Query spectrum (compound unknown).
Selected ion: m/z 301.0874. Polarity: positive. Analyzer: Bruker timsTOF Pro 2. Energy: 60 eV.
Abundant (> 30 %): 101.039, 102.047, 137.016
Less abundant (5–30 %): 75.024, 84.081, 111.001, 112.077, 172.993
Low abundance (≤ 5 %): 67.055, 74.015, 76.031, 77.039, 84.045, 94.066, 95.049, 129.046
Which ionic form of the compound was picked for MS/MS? [M+H]+. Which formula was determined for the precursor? C14H19Cl2N2O+. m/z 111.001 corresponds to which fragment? C6H4Cl+. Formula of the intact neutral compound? C14H18Cl2N2O. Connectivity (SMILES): CC(NC(=O)C1CCC(N)C1)c1cccc(Cl)c1Cl.
